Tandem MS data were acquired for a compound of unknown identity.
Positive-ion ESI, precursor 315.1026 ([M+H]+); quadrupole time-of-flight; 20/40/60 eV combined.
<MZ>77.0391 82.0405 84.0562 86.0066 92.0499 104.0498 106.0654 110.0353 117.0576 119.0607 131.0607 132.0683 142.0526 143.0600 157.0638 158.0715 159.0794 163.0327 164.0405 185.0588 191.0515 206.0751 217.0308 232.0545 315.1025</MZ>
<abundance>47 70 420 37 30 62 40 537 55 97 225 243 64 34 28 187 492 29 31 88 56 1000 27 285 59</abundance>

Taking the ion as [M+H]+, the neutral mass is 315.1026 - 1.0073 = 314.0953 Da.
With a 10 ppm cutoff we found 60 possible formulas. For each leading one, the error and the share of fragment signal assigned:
C14H14N6OS +1.1 ppm, 100%
C13H16ClFN4O2 +2.4 ppm, 99%
C11H15FN6O2S -2.5 ppm, 100%
C12H16FN4O3P +2.9 ppm, 98%
C12H19N4O2PS -4.2 ppm, 100%
Fragment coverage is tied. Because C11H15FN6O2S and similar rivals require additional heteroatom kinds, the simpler C14H14N6OS is chosen (+1.1 ppm; RDBE 11).
MS2 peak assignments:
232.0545 C11H10N3OS+, loss of C3H5N3
206.0751 C10H12N3S+, loss of C4H3N3O
158.0715 C9H8N3+, loss of C5H7N3OS
142.0526 C9H6N2+, loss of C5H9N4OS
110.0353 C4H4N3O+, loss of C10H11N3S
84.0562 C3H6N3+, loss of C11H9N3OS
82.0405 C3H4N3+, loss of C11H11N3OS
Rough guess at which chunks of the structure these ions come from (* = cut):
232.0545 *C(=O)Nc1c(SC)cnn1-c1ccccc1
206.0751 *Nc1c(SC)cnn1-c1ccccc1
158.0715 *Nc1c(*)cnn1-c1ccccc1
142.0526 *c1cnn(-c2ccccc2)c1*
Spectrum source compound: c1nn(-c2ccccc2)c(NC(=O)Nc2cc[nH]n2)c1SC, C14H14N6OS.
